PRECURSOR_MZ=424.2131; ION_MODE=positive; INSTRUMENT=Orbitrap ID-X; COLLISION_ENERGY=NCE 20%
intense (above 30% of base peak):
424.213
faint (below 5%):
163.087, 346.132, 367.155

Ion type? [M+H]+. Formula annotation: C26H25N5O. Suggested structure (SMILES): CN1CCN(c2ccc(-c3ccc(NC(=O)c4cccc5ccccc45)cc3)nn2)CC1.
